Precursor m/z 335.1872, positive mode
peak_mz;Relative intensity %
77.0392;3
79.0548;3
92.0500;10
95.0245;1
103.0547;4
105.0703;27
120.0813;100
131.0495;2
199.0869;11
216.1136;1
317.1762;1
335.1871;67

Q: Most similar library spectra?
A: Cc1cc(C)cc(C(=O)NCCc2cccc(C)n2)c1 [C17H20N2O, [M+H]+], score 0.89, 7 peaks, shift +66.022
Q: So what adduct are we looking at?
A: [M+H]+
Q: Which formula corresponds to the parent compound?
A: C20H22N4O
Q: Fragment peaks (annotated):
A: 199.0869 C12H11N2O+; 120.0813 C8H10N+; 105.0703 C8H9+; 103.0547 C8H7+; 92.0500 C6H6N+
Q: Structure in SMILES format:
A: Cc1cccnc1CCNC(=O)c1ccn(CCc2ccccc2)n1
Q: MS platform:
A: Bruker timsTOF Pro 2
Q: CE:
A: stepped 20/40/60 eV
Q: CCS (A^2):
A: 186.5
